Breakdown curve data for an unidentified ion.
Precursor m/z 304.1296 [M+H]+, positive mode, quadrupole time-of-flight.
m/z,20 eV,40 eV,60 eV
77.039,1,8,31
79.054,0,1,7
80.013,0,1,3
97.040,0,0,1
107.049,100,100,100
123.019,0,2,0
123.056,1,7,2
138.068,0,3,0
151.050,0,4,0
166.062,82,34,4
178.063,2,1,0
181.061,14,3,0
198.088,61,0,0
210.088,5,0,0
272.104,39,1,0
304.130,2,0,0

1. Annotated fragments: 272.104 C14H14N3O3+, 198.088 C8H12N3O3+, 181.061 C8H9N2O3+, 166.062 C7H8N3O2+, 107.049 C7H7O+, 77.039 C6H5+
2. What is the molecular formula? C15H17N3O4
3. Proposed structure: COCCn1nc(C(=O)NCc2ccc(O)cc2)ccc1=O
